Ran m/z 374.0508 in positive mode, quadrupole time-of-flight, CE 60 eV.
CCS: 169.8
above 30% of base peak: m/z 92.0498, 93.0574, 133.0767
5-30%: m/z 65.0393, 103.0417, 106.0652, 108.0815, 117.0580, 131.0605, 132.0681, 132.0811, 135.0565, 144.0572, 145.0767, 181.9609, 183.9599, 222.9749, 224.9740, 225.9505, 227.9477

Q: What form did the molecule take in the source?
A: [M+H]+
Q: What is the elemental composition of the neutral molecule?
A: C17H16BrN3O2
Q: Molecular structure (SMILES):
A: CC12CC(NC(=O)N1Cc1cccnc1)c1cccc(Br)c1O2
Q: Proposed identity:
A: 6-bromo-9-methyl-10-[(pyridin-3-yl)methyl]-8-oxa-10,12-diazatricyclo[7.3.1.0,2,7]trideca-2,4,6-trien-11-one
